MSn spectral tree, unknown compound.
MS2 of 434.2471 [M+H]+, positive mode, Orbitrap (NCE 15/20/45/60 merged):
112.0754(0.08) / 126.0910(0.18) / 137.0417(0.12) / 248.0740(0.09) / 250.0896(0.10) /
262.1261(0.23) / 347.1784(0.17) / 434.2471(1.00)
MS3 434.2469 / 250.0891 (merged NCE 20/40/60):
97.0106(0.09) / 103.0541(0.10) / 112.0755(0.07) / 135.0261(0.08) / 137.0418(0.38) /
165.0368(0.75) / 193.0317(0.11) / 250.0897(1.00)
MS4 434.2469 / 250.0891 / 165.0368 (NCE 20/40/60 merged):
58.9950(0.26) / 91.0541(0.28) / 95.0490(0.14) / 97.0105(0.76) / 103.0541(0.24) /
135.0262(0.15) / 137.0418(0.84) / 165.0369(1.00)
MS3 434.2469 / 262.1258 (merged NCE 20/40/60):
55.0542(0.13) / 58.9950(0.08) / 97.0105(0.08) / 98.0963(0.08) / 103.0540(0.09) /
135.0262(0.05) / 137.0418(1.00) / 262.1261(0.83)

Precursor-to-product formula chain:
C23H36N3O3S+, minus C10H20N2O gives C13H16NO2S+, minus C4H7NO gives C9H9OS+
C23H36N3O3S+, minus C8H16N2O2 gives C15H20NOS+
{"formula": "C23H35N3O3S", "smiles": "O=C(NCCCN1CCOCC1)C1CCc2sc(C(=O)N3CCCCCC3)cc2C1", "name": "2-(AZEPANE-1-CARBONYL)-N-[3-(MORPHOLIN-4-YL)PROPYL]-4,5,6,7-TETRAHYDRO-1-BENZOTHIOPHENE-5-CARBOXAMIDE"}
